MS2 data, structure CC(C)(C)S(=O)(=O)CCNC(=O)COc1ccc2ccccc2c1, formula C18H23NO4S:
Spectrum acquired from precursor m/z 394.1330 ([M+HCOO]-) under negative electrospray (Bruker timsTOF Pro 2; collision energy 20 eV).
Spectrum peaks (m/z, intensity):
intense (above 30% of base peak): m/z 200.0703 [C12H10NO2-] 200.0741
moderate (5-30%): m/z 121.0298
Collision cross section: 191.6
